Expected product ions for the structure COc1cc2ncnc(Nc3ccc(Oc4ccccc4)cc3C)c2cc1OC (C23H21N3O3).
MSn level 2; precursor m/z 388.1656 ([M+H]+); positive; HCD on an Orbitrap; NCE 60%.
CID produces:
m/z = 212.082, relInt = 75;
m/z = 252.114, relInt = 38;
m/z = 263.082, relInt = 29;
m/z = 278.094, relInt = 16;
m/z = 280.109, relInt = 100;
m/z = 294.124, relInt = 18;
m/z = 372.135, relInt = 43
